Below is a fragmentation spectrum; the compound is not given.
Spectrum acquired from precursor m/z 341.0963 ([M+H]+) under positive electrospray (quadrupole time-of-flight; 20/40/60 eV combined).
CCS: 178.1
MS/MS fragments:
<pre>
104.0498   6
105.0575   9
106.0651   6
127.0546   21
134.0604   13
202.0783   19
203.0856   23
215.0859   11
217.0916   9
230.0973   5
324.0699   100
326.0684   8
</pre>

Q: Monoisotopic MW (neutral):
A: 340.0882
Q: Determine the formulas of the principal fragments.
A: 324.0699 C18H14NO3S+; 134.0604 C8H8NO+; 127.0546 C10H7+; 106.0651 C7H8N+; 105.0575 C7H7N+; 104.0498 C7H6N+
Q: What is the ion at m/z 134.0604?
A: C8H8NO+
Q: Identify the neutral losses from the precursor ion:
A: H3N (ammonia) to 324.0699
Q: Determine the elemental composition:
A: C18H16N2O3S
Q: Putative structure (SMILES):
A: NC(=O)c1cccc(CNS(=O)(=O)c2cccc3ccccc23)c1
Q: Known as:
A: 3-[(naphthalene-1-sulfonamido)methyl]benzamide
